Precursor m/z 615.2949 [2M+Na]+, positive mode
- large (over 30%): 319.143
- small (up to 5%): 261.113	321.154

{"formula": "C18H20N2O2", "precursor_ion": "C36H40N4NaO4+", "instrument": "Bruker timsTOF Pro 2", "collision_energy": "20/40/60 eV combined", "ccs": "237.9"}
